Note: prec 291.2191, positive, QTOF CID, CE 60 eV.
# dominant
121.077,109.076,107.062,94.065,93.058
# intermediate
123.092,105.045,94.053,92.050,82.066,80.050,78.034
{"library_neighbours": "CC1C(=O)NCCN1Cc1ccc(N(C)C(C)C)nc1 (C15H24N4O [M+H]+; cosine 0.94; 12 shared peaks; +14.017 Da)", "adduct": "[M+H]+", "formula": "C16H26N4O", "precursor_ion": "C16H27N4O+", "groups": "lactam; tertiary amine; pyridine; piperazine", "smiles": "CC1C(=O)N(C)CCN1Cc1ccc(N(C)C(C)C)nc1"}
